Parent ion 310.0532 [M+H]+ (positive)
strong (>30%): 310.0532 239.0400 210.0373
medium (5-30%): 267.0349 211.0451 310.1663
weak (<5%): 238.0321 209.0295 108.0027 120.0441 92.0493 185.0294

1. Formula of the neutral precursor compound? C17H11NO3S
2. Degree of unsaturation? 13
3. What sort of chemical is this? Phenylpropanoids and polyketides / Coumarins and derivatives
4. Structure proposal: COc1ccc2oc(=O)c(-c3nc4ccccc4s3)cc2c1
5. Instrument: Orbitrap ID-X, MSn scans merged into one pseudo-MS2
6. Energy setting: NCE 20/40/60 merged
